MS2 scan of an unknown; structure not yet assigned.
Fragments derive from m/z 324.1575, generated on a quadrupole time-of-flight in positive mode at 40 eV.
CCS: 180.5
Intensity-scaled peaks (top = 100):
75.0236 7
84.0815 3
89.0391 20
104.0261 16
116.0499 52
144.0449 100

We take [M+H]+, so the intact neutral weighs 324.1575 - 1.0073 = 323.1502 Da.
formula_candidates=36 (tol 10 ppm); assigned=C16H17N7O; error=+2.4 ppm; rdbe=12
Assign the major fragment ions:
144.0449 C9H6NO+, loss of C7H12N6
116.0499 C8H6N+, loss of C8H12N6O
104.0261 C5H2N3+, loss of C11H16N4O
89.0391 C7H5+, loss of C9H13N7O
75.0236 C6H3+, loss of C10H15N7O
Thus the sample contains 1-[4-(1H-1,2,3-triazol-1-yl)benzoyl]-2-(4H-1,2,4-triazol-3-yl)piperidine (C16H17N7O), drawn as O=C(c1ccc(-n2ccnn2)cc1)N1CCCCC1c1nnc[nH]1.
